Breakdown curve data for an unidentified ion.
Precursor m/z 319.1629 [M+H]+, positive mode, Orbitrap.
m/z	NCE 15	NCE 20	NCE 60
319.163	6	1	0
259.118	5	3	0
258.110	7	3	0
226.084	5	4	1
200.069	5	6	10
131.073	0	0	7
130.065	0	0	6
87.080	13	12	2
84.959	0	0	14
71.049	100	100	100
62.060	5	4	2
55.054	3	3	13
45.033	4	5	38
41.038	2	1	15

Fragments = 87.080 C5H11O+; 71.049 C4H7O+; 55.054 C4H7+; 45.033 C2H5O+; 41.038 C3H5+
Formula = C15H21F3N2O2
Smiles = c1cc(C(F)(F)F)ccc1C(CCCCOC)=NOCCN
Name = fluvoxamine
